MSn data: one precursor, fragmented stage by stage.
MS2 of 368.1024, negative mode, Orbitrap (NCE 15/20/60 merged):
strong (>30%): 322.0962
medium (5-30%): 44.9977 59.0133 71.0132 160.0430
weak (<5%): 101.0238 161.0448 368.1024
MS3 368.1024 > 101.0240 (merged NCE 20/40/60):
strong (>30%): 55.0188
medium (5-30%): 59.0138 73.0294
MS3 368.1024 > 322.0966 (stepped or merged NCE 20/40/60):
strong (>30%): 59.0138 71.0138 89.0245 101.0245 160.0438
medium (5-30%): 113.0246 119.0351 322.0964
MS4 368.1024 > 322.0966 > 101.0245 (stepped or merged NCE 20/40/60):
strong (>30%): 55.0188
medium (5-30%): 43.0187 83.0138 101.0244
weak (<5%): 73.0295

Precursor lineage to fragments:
C13H22NO9S- -(C9H17NO6S)-> C4H5O3-
C13H22NO9S- -(CH2O2)-> C12H20NO7S- -(C8H15NO4S)-> C4H5O3-
- PRECURSOR_TYPE: [M+HCOO]-
- Which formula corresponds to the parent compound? C12H21NO7S
- Compound: Entadamide-a-beta-d-glucopyranoside
- Structure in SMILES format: S(C)C=CC(=O)NCCOC1OC(CO)C(O)C(O)C1O
